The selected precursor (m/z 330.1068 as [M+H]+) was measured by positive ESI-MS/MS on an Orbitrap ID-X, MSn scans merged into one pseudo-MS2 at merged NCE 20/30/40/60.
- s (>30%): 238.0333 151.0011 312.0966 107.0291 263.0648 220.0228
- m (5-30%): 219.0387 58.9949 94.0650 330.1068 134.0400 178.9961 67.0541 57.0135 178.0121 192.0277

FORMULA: C17H16FN3OS
GROUPS: amide; benzene ring; thiazole; aryl fluoride
SMILES: Fc1ccc(-c2sc(C)nc2C(=O)NCCn2cccc2)cc1
